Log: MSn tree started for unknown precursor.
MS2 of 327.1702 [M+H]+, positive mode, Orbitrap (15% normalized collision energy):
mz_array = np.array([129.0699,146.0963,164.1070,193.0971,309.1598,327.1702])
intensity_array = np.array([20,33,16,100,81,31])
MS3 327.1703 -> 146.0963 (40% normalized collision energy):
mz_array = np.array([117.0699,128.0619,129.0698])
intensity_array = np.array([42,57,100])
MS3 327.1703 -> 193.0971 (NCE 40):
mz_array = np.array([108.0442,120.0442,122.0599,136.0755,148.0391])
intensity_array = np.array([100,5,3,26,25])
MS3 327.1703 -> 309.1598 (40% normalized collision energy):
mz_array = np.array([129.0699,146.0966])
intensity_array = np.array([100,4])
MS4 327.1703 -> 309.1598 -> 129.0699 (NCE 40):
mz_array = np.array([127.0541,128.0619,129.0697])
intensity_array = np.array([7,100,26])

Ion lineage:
C19H23N2O3+ -(C9H11NO3)-> C10H12N+
C19H23N2O3+ -(C9H10O)-> C10H13N2O2+
C19H23N2O3+ -(H2O)-> C19H21N2O2+ -(C9H12N2O2)-> C10H9+
{"formula": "C19H22N2O3", "smiles": "CCOc1ccc(NC(=O)NCC2(O)Cc3ccccc3C2)cc1"}
